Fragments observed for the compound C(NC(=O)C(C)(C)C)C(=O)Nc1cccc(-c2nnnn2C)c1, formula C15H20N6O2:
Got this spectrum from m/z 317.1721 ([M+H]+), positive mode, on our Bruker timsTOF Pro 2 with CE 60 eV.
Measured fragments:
Peak m/z:
80.0503,90.0340,92.0495,104.0498,118.0527,119.0611,129.0453,130.0533,131.0621,133.0767,134.0728,145.0763,146.0754,159.0561,176.0937,188.0933
RelativeIntensity:
9.4,9.5,44.7,14.9,57.8,52.0,7.1,9.1,9.4,100.0,20.6,74.0,24.4,8.1,6.1,9.9
CCS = 172.7
